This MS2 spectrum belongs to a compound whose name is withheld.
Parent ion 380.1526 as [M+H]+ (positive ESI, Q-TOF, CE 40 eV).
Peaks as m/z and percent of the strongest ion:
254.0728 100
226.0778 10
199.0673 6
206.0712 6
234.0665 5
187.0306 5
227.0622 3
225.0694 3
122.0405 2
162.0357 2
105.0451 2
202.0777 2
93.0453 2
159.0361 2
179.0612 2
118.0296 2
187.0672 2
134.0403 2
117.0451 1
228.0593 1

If [M+H]+ is correct, the neutral compound is 380.1526 - 1.0073 = 379.1453 Da.
Mass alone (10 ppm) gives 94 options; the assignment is C20H18FN5O2, error +2.3 ppm, RDBE 14.
Diagnostic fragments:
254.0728 C14H9FN3O+, loss of C6H10N2O
234.0665 C14H8N3O+, loss of C6H11FN2O
226.0778 C13H9FN3+, loss of C7H10N2O2
206.0712 C13H8N3+, loss of C7H11FN2O2
187.0306 C10H4FN2O+, loss of C10H15N3O
Cleaved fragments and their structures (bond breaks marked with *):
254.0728 *C(=O)c1cnn(-c2ccccc2F)c1-n1cccc1
234.0665 *C(=O)c1cnn(-c2ccccc2*)c1-n1cccc1
226.0778 *c1cnn(-c2ccccc2F)c1-n1cccc1
206.0712 *c1ccccc1-n1ncc(*)c1-n1cccc1
The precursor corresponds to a C20H18FN5O2 species with structure n1(-c2c(C(=O)N(C)Cc3cc(C)on3)cnn2-c2ccccc2F)cccc1.
